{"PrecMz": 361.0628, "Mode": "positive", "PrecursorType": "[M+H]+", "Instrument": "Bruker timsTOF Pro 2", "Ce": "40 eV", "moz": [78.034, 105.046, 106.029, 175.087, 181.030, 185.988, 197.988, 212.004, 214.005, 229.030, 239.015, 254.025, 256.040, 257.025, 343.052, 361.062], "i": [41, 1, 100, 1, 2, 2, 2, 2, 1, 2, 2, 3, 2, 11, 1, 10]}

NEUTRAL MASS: 360.0545
PRECURSOR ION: C17H15Cl2N4O+
FRAGMENTS: 106.029 C6H4NO+, 78.034 C5H4N+
FORMULA: C17H14Cl2N4O
RDBE: 12
GROUPS: amide; benzene ring; pyridine; pyrazole; aryl chloride
SMILES: Cc1nn(-c2ccc(Cl)c(Cl)c2)c(NC(=O)c2cccnc2)c1C
NAME: N-[1-(3,4-dichlorophenyl)-3,4-dimethyl-1H-pyrazol-5-yl]pyridine-3-carboxamide
